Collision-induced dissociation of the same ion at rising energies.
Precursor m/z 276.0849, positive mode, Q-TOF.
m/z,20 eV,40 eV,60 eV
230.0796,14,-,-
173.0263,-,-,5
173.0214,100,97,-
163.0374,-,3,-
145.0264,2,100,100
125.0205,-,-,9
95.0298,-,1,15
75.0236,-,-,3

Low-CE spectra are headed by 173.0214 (C8H4F3O+); high-CE spectra are headed by 145.0264 (C7H4F3+).
Adduct: [M+H]+
Fragments: 230.0796 C11H11F3NO+, 173.0214 C8H4F3O+, 145.0264 C7H4F3+
Formula: C12H12F3NO3
Smiles: CC(C(=O)O)N(C)C(=O)c1ccc(C(F)(F)F)cc1
